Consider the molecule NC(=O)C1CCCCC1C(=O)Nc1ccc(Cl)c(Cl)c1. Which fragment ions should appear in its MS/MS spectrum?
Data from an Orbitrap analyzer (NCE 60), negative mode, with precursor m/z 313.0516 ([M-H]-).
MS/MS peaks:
[41.9982, 0.13]|[88.0189, 0.04]|[123.9956, 0.20]|[124.0763, 0.04]|[152.0713, 1.00]|[159.9722, 0.97]
